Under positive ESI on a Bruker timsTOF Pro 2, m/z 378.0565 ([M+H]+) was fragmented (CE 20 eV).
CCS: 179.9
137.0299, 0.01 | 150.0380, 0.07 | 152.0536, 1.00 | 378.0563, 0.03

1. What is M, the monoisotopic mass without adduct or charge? 377.0480
2. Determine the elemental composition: C14H14F3N3O2S2
3. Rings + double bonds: 8
4. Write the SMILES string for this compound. Cc1cnc(C(NS(=O)(=O)c2ccc(C(F)(F)F)nc2)C2CC2)s1
